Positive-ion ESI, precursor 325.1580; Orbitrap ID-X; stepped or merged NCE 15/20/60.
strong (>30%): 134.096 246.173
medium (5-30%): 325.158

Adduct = [M+H]+
Neutral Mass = 324.1508
Candidate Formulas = C16H24N2O3S (-0.1 ppm), C14H26F2N2S2 (+0.5 ppm), C19H20F4 (+1.9 ppm); 19 CHNOPSFCl formulas within 5 ppm
Formula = C16H24N2O3S
Smiles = Cc1cccc(N(CC(=O)NC2CCCC2)S(C)(=O)=O)c1C
